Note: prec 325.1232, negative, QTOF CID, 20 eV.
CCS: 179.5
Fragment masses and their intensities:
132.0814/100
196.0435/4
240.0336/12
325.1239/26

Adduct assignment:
[M-H]-
Exact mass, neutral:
326.1300
Precursor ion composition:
C15H21N2O4S-
Key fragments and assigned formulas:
240.0336 C10H10NO4S-, 196.0435 C9H10NO2S-, 132.0814 C9H10N-
Note: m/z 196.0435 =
C9H10NO2S-
The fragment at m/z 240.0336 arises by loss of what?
C5H11N
Anyone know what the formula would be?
C15H22N2O4S
Total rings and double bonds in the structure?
6
Substructures:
carboxylic acid; aniline nitrogen; sulfonamide; benzene ring; pyrrolidine
Structure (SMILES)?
CC(CC(=O)O)c1ccc(NS(=O)(=O)N2CCCC2C)cc1
State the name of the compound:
3-(4-{[(2-methylpyrrolidin-1-yl)sulfonyl]amino}phenyl)butanoic acid
